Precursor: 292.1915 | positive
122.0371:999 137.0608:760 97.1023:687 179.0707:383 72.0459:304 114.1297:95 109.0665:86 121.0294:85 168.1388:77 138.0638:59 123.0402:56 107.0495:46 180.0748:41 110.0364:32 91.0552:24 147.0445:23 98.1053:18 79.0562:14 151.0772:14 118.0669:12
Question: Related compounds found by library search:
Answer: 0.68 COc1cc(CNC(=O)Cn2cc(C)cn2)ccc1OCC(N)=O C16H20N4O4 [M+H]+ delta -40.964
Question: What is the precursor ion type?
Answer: [M+H]+
Question: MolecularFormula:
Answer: C17H25NO3
Question: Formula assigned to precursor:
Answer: C17H26NO3+
Question: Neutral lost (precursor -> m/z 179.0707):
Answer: C7H15N
Question: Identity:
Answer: 3-(2-methoxyphenoxy)-N-(2-methylcyclohexyl)propanamide
Question: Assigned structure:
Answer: COc1ccccc1OCCC(=O)NC1CCCCC1C
Question: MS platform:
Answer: Bruker timsTOF Pro 2
Question: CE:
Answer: 40 eV
Question: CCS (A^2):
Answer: 172.8
